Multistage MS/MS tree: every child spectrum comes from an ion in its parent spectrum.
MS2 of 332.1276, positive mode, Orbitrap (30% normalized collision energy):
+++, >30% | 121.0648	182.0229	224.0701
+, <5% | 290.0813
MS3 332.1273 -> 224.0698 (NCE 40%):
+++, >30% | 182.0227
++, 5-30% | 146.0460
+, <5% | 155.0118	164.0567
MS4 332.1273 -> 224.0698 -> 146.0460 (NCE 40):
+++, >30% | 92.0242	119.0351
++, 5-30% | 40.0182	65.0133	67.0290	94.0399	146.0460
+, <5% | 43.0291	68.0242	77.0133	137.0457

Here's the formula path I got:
C16H19ClN5O+ -(C7H8O)-> C9H11ClN5+ -(C3H7Cl)-> C6H4N5+
Adduct: [M+H]+
Formula: C16H18ClN5O
Smiles: COc1ccc(CNc2nc(Cl)nc3c2ncn3C(C)C)cc1
